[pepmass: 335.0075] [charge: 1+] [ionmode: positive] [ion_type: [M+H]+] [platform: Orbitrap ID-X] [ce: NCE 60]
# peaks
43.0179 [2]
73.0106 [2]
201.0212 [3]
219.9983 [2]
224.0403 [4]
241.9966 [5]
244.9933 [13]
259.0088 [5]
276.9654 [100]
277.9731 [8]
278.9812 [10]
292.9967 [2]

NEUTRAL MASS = 334.0001
PRECURSOR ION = C15H12ClN2OS2+
FRAGMENTS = 278.9812 C12H8ClN2S2+; 276.9654 C12H6ClN2S2+; 244.9933 C12H6ClN2S+
FORMULA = C15H11ClN2OS2
SMILES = CC(=O)CSc1ncnc2scc(-c3ccc(Cl)cc3)c12
